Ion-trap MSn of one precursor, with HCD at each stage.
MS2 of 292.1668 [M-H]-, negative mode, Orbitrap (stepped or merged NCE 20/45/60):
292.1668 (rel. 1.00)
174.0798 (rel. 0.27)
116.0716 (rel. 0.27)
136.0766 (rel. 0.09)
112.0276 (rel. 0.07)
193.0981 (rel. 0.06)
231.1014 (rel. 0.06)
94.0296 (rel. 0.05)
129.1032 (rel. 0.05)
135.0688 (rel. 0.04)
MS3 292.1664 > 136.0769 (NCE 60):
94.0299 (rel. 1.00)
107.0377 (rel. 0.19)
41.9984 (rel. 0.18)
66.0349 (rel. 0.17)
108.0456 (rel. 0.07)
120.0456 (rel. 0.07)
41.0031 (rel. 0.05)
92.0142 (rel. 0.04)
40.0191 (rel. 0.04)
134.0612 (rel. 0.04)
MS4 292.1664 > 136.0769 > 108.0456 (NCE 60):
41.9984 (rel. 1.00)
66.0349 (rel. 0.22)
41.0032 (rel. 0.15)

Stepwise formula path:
C15H22N3O3- -(C7H12N2O2)-> C8H10NO- -(C2H4)-> C6H6NO-
formula	C15H23N3O3
smiles	CNC(=O)C(NC(=O)c1ccc(C(C)C)[nH]c1=O)C(C)C
